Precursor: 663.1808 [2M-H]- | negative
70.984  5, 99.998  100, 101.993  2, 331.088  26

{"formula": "C15H16N4O3S", "fragments": "99.998 C2H2N3S-", "smiles": "O=C(Nc1cnns1)NC(c1ccc2c(c1)OCCO2)C1CC1", "instrument": "Bruker timsTOF Pro 2", "collision_energy": "40 eV", "ccs": "246.7"}
